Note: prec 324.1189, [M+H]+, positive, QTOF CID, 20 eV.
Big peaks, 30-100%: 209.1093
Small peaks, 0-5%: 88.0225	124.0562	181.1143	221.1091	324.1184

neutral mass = 323.1104
formula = C15H18FN3O2S
groups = amide; lactam; secondary amine; thioether; benzene ring; aryl fluoride
smiles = CN(C(=O)C1CSCN1)C1CCN(c2ccccc2F)C1=O
